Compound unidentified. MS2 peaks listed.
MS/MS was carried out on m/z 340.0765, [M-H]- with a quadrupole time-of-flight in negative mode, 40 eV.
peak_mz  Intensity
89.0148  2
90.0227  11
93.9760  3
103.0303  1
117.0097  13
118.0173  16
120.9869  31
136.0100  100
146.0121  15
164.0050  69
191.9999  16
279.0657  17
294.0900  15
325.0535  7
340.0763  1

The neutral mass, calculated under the [M-H]- assumption, is 340.0765 + 1.0073 = 341.0838 Da.
84 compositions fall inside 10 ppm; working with C17H15N3O3S (+1.1 ppm; RDBE 12).
Peak-by-peak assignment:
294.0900 C16H12N3O3-, loss of CH2S
279.0657 C15H9N3O3-, loss of C2H5S
191.9999 C8H4N2O2S-, loss of C9H10NO
164.0050 C7H4N2OS-, loss of C10H10NO2
146.0121 C7H2N2O2-, loss of C10H12NOS
136.0100 C6H4N2S-, loss of C11H10NO3
120.9869 C5HN2S-, loss of C12H13NO3
118.0173 C6H2N2O-, loss of C11H12NO2S
117.0097 C6HN2O-, loss of C11H13NO2S
Fragment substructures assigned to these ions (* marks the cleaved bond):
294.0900 *c1[nH]c(=O)c(C(=O)N2CCc3cc(OC)ccc32)cc1C#N
279.0657 *Oc1ccc2c(c1)CCN2C(=O)c1cc(C#N)c(*)[nH]c1=O
191.9999 *C(=O)c1cc(C#N)c(SC)[nH]c1=O
164.0050 *c1cc(C#N)c(SC)[nH]c1=O
Record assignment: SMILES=COc1ccc2c(c1)CCN2C(=O)c1cc(C#N)c(SC)[nH]c1=O; formula=C17H15N3O3S
